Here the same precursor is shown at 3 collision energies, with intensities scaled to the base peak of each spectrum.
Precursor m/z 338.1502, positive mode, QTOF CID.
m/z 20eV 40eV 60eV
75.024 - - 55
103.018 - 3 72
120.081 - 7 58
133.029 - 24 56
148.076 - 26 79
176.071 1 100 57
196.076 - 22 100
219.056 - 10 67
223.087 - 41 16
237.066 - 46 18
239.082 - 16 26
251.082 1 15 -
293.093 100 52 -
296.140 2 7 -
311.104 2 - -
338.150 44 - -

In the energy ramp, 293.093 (C17H13N2O3+) starts as the base peak and 196.076 (C13H10NO+) ends as it.
- Precursor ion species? [M+H]+
- What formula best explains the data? C19H19N3O3
- Proposed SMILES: CN(C)C(=O)c1cccc(C(=O)Nc2ccc3c(c2)NC(=O)CC3)c1
- Library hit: N1,N1-dimethyl-N3-(2-oxo-1,2,3,4-tetrahydroquinolin-7-yl)benzene-1,3-dicarboxamide
